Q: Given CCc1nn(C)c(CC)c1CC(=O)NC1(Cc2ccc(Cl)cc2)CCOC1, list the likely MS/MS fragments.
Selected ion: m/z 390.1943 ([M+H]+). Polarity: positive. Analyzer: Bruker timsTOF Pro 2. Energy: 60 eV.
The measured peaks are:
peaks <- data.frame(mz = c(89.039, 99.000, 121.077, 123.092, 125.016, 130.078, 135.092, 136.100, 137.107, 142.078, 151.124, 179.118),
  intensity = c(3, 2, 3, 30, 54, 2, 5, 8, 5, 2, 100, 4))
